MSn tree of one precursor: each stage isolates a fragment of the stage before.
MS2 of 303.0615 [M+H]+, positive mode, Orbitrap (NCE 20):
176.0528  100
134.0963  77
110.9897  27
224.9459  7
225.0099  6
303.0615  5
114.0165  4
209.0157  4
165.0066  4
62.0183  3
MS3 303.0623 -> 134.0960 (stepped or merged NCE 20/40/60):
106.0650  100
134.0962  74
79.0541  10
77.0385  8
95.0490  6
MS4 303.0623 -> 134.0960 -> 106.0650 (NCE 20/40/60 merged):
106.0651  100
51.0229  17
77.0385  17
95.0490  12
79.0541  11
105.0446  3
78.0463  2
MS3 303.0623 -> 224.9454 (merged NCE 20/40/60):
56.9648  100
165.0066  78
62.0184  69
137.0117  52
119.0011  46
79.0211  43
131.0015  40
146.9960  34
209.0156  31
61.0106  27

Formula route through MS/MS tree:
C15H15N2OS2+ -(C6H3NOS2)-> C9H12N+ -(C2H4)-> C7H8N+
Formula	C15H14N2OS2
Smiles	O=C(NC(=S)N1CCCc2ccccc21)c1cccs1
